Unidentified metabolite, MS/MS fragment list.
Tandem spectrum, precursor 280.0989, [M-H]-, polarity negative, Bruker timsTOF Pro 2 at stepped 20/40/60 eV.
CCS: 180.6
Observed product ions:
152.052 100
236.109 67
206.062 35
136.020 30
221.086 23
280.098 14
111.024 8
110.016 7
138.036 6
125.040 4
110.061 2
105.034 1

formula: C14H16FNO4
groups: carboxylic acid, amide, methoxy, benzene ring, aryl fluoride
smiles: COc1ccc(C(C)NC(=O)C2(C(=O)O)CC2)cc1F
